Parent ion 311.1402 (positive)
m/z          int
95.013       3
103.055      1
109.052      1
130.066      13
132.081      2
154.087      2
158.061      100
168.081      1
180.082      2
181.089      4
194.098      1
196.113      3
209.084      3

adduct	[M+H]+
formula	C18H18N2O3
fragments	158.061 C10H8NO+, 130.066 C9H8N+, 95.013 C5H3O2+
smiles	Cc1[nH]c2ccccc2c1C(=O)N1CCOC(c2ccco2)C1
instrument	Bruker timsTOF Pro 2
collision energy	40 eV
ccs	169.7
